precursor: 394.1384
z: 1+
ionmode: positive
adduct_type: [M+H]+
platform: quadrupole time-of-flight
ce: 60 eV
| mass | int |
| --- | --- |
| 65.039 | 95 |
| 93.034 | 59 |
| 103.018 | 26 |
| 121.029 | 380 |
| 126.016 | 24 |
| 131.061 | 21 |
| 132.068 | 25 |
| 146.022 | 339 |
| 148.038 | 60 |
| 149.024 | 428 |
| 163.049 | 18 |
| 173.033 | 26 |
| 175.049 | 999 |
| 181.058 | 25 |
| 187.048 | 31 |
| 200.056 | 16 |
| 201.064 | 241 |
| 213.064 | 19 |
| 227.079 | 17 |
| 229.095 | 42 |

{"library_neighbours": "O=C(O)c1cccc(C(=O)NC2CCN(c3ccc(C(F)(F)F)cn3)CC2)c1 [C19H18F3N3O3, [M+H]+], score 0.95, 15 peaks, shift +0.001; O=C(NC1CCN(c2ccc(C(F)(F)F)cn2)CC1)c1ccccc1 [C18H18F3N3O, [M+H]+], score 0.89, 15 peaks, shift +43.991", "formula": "C19H18F3N3O3", "fragments": "175.049 C7H6F3N2+; 149.024 C8H5O3+; 146.022 C6H3F3N+", "groups": "carboxylic acid; amide; benzene ring; pyridine; piperidine; trifluoromethyl", "smiles": "O=C(O)c1ccc(C(=O)NC2CCN(c3ccc(C(F)(F)F)cn3)CC2)cc1"}
